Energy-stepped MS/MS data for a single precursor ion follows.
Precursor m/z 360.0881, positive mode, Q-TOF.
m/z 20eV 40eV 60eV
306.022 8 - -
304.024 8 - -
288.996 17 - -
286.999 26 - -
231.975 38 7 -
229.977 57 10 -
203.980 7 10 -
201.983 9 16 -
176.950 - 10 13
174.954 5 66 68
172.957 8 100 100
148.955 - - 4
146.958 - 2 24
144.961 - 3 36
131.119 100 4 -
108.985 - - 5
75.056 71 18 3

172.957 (C7H3Cl2O+) becomes the base peak at high energy, while 131.119 (C6H15N2O+) holds that role at low energy.
ADDUCT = [M+H]+
FRAGMENTS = 286.999 C11H9Cl2N2O3+, 229.977 C9H6Cl2NO2+, 201.983 C8H6Cl2NO+, 172.957 C7H3Cl2O+, 144.961 C6H3Cl2+, 131.119 C6H15N2O+, 75.056 C2H7N2O+
FORMULA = C15H19Cl2N3O3
SMILES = N(C(=O)CNC(=O)CNC(=O)c1ccc(Cl)c(Cl)c1)C(C)(C)C
NAME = N-tert-butyl-2-{2-[(3,4-dichlorophenyl)formamido]acetamido}acetamide
